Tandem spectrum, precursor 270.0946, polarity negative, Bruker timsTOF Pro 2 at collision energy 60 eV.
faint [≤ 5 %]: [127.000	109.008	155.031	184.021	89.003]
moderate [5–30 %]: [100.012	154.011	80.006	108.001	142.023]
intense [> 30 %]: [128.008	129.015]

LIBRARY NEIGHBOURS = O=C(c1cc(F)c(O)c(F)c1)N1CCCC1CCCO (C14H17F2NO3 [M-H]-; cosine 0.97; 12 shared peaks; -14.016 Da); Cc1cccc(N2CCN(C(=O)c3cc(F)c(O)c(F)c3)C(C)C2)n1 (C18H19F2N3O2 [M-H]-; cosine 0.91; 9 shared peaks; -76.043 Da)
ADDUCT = [M-H]-
NEUTRAL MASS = 271.1020
FORMULA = C13H15F2NO3
PRECURSOR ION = C13H14F2NO3-
FRAGMENTS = 154.011 C7H2F2NO-; 128.008 C6H2F2O-; 100.012 C5H2F2-
SMILES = C(=O)(c1cc(F)c(O)c(F)c1)N1CCOCCC1C
NAME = 2,6-difluoro-4-(5-methyl-1,4-oxazepane-4-carbonyl)phenol
